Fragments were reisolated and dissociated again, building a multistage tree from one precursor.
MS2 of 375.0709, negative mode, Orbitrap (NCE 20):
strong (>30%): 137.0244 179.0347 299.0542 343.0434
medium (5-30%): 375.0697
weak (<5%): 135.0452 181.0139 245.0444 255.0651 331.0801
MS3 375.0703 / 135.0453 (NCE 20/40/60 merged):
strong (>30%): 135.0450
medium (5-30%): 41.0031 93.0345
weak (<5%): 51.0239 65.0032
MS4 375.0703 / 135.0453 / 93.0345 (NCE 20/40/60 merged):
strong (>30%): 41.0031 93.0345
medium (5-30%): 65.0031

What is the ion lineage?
C18H15O9-, minus C10H8O7 gives C8H7O2-, minus C2H2O gives C6H5O-
Ion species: [M-H]-. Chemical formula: C18H16O9. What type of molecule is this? Depsides and depsidones. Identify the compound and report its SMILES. COCc1c(O)c(C(=O)O)c(C)c2c1OC(=O)c1c(C)cc(O)c(O)c1O2.
